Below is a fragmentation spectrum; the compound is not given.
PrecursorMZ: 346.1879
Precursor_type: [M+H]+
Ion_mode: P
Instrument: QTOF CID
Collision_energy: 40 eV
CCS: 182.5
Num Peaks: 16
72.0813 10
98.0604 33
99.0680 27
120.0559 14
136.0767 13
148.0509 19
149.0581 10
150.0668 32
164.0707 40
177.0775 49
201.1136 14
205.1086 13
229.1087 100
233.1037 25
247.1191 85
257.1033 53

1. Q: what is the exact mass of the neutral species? 345.1801
2. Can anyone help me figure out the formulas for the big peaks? 257.1033 C13H13N4O2+, 247.1191 C12H15N4O2+, 229.1087 C12H13N4O+
3. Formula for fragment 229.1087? C12H13N4O+
4. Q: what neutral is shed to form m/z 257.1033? C4H11NO
5. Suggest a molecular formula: C17H23N5O3
6. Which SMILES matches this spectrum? O=C(N1CCCC1)C1(O)CCCN(Cc2cc(=O)n3nccc3[nH]2)C1
